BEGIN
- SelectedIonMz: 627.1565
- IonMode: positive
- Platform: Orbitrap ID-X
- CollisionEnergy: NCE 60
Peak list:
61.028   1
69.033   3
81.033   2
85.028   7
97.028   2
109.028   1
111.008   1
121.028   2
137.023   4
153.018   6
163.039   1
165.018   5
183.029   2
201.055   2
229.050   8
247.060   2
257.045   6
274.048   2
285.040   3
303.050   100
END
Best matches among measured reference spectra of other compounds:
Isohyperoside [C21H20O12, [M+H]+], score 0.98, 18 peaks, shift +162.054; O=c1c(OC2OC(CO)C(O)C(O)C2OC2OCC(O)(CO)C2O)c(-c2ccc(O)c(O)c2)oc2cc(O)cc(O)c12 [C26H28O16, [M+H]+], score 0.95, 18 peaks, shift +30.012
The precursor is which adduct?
[M+H]+
What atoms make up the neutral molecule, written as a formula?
C27H30O17
What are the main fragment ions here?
303.050 C15H11O7+; 257.045 C14H9O5+; 85.028 C4H5O2+
From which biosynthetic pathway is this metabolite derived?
Shikimates and Phenylpropanoids / Flavonoids / Flavonols
Please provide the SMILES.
c1(O)cc(O)cc2oc(-c3ccc(OC4OC(CO)C(O)C(O)C4O)c(O)c3)c(OC3OC(CO)C(O)C(O)C3O)c(=O)c12
Can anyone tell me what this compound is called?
Quercetin 3,4'-diglucoside
Family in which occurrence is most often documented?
Amaryllidaceae
